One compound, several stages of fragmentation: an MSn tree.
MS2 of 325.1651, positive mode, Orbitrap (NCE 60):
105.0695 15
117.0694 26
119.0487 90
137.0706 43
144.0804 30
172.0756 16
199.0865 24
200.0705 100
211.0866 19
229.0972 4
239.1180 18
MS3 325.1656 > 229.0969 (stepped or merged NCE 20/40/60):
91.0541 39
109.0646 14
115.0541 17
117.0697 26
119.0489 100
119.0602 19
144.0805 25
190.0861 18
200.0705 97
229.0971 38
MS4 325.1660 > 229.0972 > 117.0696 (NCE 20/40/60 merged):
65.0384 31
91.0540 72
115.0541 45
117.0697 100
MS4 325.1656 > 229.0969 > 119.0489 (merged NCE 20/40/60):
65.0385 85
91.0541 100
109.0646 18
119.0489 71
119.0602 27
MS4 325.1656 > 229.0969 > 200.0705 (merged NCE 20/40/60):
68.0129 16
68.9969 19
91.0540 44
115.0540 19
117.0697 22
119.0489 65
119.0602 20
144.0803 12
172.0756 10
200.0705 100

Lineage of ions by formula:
C18H21N4O2+ -(C5H8N2)-> C13H13N2O2+ -(CH3N)-> C12H10NO2+
Question: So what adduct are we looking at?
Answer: [M+H]+
Question: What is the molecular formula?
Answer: C18H20N4O2
Question: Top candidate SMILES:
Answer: Cc1ccc(-c2cc(CC(=O)NCCCn3ccnc3)no2)cc1
